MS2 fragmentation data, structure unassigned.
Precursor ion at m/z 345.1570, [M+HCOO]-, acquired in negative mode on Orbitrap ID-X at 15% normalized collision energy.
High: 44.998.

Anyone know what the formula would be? C16H20N4O2. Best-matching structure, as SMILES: Cc1ccc(NC(=O)NCCCn2ncccc2=O)c(C)c1.
